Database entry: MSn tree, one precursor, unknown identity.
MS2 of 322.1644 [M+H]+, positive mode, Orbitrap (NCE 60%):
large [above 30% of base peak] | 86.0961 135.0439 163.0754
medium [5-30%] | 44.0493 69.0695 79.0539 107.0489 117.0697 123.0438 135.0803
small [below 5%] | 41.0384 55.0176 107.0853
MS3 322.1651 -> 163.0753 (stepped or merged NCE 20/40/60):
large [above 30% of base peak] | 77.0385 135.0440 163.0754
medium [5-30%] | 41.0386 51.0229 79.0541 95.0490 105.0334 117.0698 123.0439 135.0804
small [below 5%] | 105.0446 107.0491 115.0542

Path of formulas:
C17H24NO5+ -(C7H13NO3)-> C10H11O2+
What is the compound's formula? C17H23NO5
Propose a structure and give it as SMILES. CCC(C)C(NC(=O)Cc1ccc2c(c1)OCCCO2)C(=O)O
